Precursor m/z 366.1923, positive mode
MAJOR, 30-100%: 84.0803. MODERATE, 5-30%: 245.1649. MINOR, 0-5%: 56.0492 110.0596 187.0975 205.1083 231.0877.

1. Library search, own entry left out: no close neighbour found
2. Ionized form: [M+H]+
3. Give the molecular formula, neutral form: C20H23N5O2
4. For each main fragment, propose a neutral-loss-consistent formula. 245.1649 C15H21N2O+; 205.1083 C10H13N4O+; 84.0803 C5H10N+
5. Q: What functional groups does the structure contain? nitrile, urea, benzene ring, piperidine
6. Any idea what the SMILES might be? N#Cc1nccnc1OC1CCCN(C(=O)NCCCc2ccccc2)C1
7. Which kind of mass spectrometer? Orbitrap ID-X
8. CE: 30% (normalized)
